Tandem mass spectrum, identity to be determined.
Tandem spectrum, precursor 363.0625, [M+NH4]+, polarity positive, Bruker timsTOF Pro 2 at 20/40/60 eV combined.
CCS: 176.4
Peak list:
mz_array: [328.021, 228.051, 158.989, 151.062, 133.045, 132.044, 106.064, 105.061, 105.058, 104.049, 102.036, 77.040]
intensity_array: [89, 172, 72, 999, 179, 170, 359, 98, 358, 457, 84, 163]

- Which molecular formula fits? C14H10F3NO4S
- What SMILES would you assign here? Cc1ccc(NS(=O)(=O)c2cc(F)c(F)cc2F)cc1C(=O)O
- What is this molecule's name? 2-methyl-5-(2,4,5-trifluorobenzenesulfonamido)benzoic acid
